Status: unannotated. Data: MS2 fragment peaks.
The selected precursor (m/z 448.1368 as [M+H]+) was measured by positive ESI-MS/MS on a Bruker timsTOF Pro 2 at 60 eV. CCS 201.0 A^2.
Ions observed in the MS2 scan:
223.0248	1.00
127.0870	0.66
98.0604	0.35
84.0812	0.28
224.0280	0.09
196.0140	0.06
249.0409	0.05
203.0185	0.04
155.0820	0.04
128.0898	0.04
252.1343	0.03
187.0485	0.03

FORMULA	C18H21ClF3N5O3
GROUPS	amide; imide; urea; pyridine; piperazine; trifluoromethyl; aryl chloride
SMILES	CCC1(C)NC(=O)N(CC(=O)N2CCN(c3ncc(C(F)(F)F)cc3Cl)CC2)C1=O
